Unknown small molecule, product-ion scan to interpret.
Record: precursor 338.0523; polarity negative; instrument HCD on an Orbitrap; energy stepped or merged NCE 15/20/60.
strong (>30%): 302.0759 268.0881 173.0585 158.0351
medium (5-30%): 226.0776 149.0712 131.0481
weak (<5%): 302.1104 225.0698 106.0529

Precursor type [M+Cl]-; M(neutral) = 338.0523 - 34.9694 = 303.0829 Da.
With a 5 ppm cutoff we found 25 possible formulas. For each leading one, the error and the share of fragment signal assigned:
C7H18FN5O3S2 -2.0 ppm, 95%
C15H11F2N3O2 +3.2 ppm, 73%
C15H14FN3OS -4.2 ppm, 100%
Fragment-based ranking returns C15H14FN3OS; error = -4.2 ppm, RDBE = 10.
Diagnostic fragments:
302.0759 C15H13FN3OS-, loss of hydrogen chloride (ClH)
149.0712 C8H9N2O-, loss of C7H5ClFNS
Structural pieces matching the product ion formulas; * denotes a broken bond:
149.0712 *Nc1ccc(NC(C)=O)cc1
Our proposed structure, CC(=O)Nc1ccc(NC(=S)Nc2ccc(F)cc2)cc1, matches the formula C15H14FN3OS.
